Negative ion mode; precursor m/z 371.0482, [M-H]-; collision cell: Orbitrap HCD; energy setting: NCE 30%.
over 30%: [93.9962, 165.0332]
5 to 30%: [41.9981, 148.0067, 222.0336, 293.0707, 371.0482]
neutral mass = 372.0562
diagnostic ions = 41.9981 = cyanate
formula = C13H16N4O5S2
smiles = CS(=O)(=O)NC(=O)CCNC(=O)CCc1nc(-c2ccsc2)no1
